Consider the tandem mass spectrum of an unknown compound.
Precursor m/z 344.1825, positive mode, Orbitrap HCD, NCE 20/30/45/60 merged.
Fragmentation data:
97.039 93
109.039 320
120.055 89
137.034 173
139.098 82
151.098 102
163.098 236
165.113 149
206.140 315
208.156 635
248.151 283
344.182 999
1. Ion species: [M+H]+
2. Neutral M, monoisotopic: 343.1757
3. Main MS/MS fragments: 248.151 C12H18N5O+, 208.156 C10H18N5+, 206.140 C10H16N5+, 163.098 C8H11N4+, 109.039 C5H5N2O+
4. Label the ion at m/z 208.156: C10H18N5+
5. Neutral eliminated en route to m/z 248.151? C4H4N2O
6. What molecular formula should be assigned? C16H21N7O2
7. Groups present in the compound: amide, aniline nitrogen, piperazine, pyrimidine
8. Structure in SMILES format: CN(C)c1ccc(N2CCN(C(=O)COc3ncccn3)CC2)nn1
